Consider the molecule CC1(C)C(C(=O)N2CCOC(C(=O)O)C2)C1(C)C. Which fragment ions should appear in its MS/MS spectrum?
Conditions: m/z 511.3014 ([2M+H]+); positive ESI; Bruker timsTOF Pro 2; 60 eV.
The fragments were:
69.0333 Th / 6 <C4H5O+>
83.0860 Th / 6 <C6H11+>
86.0599 Th / 9 <C4H8NO+>
97.1025 Th / 12 <C7H13+>
125.0967 Th / 100 <C8H13O+>
130.0500 Th / 6 <C5H8NO3+>
130.0643 Th / 3 <C9H8N+>
256.1515 Th / 5
